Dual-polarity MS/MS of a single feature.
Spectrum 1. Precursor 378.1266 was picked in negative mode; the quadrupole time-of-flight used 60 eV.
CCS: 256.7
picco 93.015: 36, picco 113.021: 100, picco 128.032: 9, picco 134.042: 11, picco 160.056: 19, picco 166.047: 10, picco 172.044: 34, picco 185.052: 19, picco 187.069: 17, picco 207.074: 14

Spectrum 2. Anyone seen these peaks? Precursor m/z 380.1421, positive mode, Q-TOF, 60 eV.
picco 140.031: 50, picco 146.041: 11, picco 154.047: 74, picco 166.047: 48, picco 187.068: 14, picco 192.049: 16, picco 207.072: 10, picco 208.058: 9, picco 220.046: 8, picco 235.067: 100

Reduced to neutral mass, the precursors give 379.1339 from 378.1266 as [M-H]-, 379.1348 from 380.1421 as [M+H]+.
1. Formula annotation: C18H19F2N3O4
2. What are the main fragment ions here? from the [M+H]+ precursor, 235.067 C12H9F2N2O+; 220.046 C11H6F2N2O+; 207.072 C11H9F2N2+
3. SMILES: Cc1nn(-c2ccc(F)cc2F)c(C)c1C(=O)N1CCOC(CC(=O)O)C1
